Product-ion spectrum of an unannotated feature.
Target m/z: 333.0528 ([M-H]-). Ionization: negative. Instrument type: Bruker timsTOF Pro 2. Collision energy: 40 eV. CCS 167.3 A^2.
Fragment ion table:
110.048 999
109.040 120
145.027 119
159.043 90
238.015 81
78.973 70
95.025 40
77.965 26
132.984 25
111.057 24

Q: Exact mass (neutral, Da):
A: 334.0599
Q: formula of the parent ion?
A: C13H12F3N2O3S-
Q: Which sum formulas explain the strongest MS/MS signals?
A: 159.043 C8H6F3-, 145.027 C7H4F3-, 110.048 C5H6N2O-, 109.040 C5H5N2O-, 78.973 HNO2S-
Q: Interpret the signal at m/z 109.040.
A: C5H5N2O-
Q: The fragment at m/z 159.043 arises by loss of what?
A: C5H6N2O3S
Q: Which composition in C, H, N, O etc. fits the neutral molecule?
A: C13H13F3N2O3S
Q: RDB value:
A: 7
Q: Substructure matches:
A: aniline nitrogen; sulfonamide; benzene ring; trifluoromethyl
Q: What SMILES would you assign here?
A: Cc1noc(NS(=O)(=O)Cc2ccccc2C(F)(F)F)c1C
Q: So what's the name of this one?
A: N-(3,4-dimethyl-1,2-oxazol-5-yl)-1-[2-(trifluoromethyl)phenyl]methanesulfonamide
